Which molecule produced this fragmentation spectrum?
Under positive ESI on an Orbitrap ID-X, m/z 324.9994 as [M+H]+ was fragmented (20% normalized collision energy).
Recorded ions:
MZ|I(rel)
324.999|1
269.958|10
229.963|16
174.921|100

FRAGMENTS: 229.963 C8H9BrNS+, 174.921 C5H4BrS+
FORMULA: C13H13BrN2OS
SMILES: Brc1ccc(CN2CC(Oc3ccncc3)C2)s1
